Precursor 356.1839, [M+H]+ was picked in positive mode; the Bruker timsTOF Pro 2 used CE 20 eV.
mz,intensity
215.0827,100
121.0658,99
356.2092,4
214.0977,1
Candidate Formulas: C17H21N7O2 (+2.7 ppm), C19H27F2NOS (-4.3 ppm), C16H28F3NO2S (-7.5 ppm); 45 CHNOPSFCl formulas within 10 ppm
Formula: C17H21N7O2
Diagnostic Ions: 121.0658 = methoxybenzyl
Rdbe: 11
Smiles: CCCC(NC(=O)c1cnn(Cc2ccc(OC)cc2)c1)c1nnn[nH]1
